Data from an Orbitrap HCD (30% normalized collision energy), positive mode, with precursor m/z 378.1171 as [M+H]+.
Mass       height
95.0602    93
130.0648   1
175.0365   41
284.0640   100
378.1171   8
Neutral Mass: 377.1100
Formula: C17H14F3N5O2
Fragments: 284.0640 C12H9F3N3O2+, 175.0365 C8H6F3O+, 95.0602 C5H7N2+
